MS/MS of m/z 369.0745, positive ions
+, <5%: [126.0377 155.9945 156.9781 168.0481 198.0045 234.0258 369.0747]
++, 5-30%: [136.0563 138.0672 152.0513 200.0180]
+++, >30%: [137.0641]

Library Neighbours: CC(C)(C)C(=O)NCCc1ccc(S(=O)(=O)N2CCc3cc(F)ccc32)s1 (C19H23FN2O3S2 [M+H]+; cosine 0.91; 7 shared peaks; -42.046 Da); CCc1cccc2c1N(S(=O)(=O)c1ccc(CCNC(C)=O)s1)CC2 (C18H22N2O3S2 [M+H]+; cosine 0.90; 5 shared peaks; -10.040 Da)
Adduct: [M+H]+
Neutral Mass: 368.0665
Formula: C16H17FN2O3S2
Fragments: 200.0180 C8H7FNO2S+, 156.9781 C6H5OS2+, 136.0563 C8H7FN+
Smiles: CC(=O)NCCc1ccc(S(=O)(=O)N2CCc3cc(F)ccc32)s1
Instrument: Bruker timsTOF Pro 2
Collision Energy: 20 eV
Ccs: 185.6
